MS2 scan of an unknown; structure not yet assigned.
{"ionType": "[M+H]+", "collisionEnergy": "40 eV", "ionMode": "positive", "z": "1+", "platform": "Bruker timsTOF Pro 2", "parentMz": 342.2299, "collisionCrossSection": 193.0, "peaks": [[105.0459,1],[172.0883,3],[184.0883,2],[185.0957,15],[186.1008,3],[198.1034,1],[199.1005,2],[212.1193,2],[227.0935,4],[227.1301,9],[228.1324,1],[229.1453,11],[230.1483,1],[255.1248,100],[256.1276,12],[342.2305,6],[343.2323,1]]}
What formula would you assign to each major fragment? 255.1248 C14H15N4O+; 229.1453 C13H17N4+; 227.1301 C13H15N4+; 227.0935 C12H11N4O+
Determine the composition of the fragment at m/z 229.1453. C13H17N4+
MolecularFormula: C19H27N5O
Note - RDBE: 9
What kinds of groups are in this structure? urea, pyridine, piperidine, pyrazole
Resolved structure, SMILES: CCN(C(=O)N1CCC(c2cc(-c3ccncc3)[nH]n2)CC1)C(C)C
